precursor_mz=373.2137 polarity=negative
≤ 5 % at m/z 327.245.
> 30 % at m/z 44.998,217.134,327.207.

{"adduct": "[M+HCOO]-", "neutral_mass": "328.2151", "candidate_formulas": "C12H30ClFN6O (+0.4 ppm), C20H28N2O2 (+1.3 ppm), C17H29FN2O3 (-2.2 ppm), C17H32ClF3 (+3.1 ppm), C18H33O3P (-3.8 ppm); 12 CHNOPSFCl formulas within 5 ppm", "formula": "C20H28N2O2", "neutral_losses": "CH2O2 (formic acid from the adduct) to 327.207", "smiles": "C1CCCC(C(=O)Nc2ccc(C(=O)N3CCCCCC3)cc2)C1", "instrument": "Orbitrap ID-X", "collision_energy": "60% (normalized)"}
